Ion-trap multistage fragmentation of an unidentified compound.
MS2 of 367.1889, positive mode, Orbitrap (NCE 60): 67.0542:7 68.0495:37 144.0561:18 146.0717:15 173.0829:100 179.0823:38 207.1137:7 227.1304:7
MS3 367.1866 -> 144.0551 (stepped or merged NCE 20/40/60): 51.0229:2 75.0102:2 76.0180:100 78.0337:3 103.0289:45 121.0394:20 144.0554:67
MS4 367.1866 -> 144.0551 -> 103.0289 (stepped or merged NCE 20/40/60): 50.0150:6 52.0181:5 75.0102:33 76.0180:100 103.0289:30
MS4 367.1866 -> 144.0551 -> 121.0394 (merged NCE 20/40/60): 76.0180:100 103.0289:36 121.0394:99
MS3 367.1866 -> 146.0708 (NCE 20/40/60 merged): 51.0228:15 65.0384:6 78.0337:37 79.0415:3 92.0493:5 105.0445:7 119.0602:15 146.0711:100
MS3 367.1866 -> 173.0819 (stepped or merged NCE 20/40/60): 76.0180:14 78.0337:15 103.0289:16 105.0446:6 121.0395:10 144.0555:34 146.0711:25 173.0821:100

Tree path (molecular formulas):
C19H23N6O2+ -(C11H17N3O2)-> C8H6N3+ -(C2H3N)-> C6H3N2+
C19H23N6O2+ -(C11H15N3O2)-> C8H8N3+
C19H23N6O2+ -(C10H14N2O2)-> C9H9N4+
{"adduct": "[M+H]+", "formula": "C19H22N6O2", "smiles": "Cc1nc(N2CCC(N3CC(=O)N(C4CC4)C3=O)CC2)c2ccncc2n1", "name": "3-cyclopropyl-1-(1-{2-methylpyrido[3,4-d]pyrimidin-4-yl}piperidin-4-yl)imidazolidine-2,4-dione"}
